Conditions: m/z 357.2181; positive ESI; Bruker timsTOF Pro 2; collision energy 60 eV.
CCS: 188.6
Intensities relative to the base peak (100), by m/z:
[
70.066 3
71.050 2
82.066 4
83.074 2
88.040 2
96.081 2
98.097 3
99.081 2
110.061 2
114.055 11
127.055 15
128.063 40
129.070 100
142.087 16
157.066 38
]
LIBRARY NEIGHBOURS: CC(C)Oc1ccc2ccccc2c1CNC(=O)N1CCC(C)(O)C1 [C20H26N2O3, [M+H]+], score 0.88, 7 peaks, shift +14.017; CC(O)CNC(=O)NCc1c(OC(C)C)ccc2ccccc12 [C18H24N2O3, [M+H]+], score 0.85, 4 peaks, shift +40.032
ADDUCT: [M+H]+
FORMULA: C21H28N2O3
SMILES: COC1CCN(C(=O)NCc2c(OC(C)C)ccc3ccccc23)CC1
